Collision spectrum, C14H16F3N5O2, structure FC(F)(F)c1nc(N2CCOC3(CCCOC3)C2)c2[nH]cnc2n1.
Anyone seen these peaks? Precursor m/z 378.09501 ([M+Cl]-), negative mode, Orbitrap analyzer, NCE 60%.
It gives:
data = [(85.02902, 0.13), (186.01579, 0.15), (201.02660, 0.51), (202.03445, 0.19, "C6H3F3N5-"), (203.01833, 0.24), (214.03456, 0.43, "C7H3F3N5-"), (215.04234, 0.15), (227.04254, 0.14), (228.05025, 0.40, "C8H5F3N5-"), (242.06602, 1.00, "C9H7F3N5-"), (312.10883, 0.22, "C13H13F3N5O-"), (342.11932, 0.56, "C14H15F3N5O2-")]
